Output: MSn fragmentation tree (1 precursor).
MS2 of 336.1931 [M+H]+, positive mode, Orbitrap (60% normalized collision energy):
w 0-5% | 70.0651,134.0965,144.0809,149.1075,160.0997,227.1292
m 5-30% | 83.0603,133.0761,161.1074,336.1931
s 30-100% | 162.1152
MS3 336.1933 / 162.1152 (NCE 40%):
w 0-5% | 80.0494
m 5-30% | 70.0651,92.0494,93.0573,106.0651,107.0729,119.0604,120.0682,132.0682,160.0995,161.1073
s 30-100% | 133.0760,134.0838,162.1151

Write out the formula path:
C18H22N7+, minus C8H8N5 gives C10H14N2+
FORMULA: C18H21N7
SMILES: Cc1nccn1-c1cc(NCc2ccnc(N3CCCC3)c2)ncn1
